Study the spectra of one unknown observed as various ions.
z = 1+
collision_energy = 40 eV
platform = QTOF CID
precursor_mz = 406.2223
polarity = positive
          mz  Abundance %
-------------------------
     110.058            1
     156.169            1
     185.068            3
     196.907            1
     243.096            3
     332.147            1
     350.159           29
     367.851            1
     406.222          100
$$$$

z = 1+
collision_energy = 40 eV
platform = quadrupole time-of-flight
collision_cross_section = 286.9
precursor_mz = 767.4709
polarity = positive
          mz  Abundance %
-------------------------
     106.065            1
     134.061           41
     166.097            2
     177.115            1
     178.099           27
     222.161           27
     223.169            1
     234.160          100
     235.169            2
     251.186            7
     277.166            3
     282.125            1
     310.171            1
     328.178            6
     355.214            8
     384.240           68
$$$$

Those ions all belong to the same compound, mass 383.2331 from 406.2223 as [M+Na]+, 383.2318 from 767.4709 as [2M+H]+.
{"formula": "C21H29N5O2", "fragments": "from the [2M+H]+ precursor, 384.240 C21H30N5O2+; 234.160 C13H20N3O+; 222.161 C12H20N3O+; 178.099 C9H12N3O+; 134.061 C8H8NO+", "smiles": "Cn1cc(C2C(CNC(=O)c3cc[nH]c3C3CC3)CC(=O)N2C(C)(C)C)cn1"}
